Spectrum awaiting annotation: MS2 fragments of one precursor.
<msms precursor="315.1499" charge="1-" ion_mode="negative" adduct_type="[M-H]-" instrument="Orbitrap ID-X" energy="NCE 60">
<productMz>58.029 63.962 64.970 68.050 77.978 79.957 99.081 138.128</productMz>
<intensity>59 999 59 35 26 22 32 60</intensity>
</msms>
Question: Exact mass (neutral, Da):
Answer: 316.1569
Question: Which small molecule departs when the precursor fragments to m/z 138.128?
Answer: C4H7N3O3S
Question: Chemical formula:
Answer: C13H24N4O3S
Question: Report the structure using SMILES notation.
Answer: CCC(CC)C1CC(NS(=O)(=O)c2cn(C)nn2)CCO1
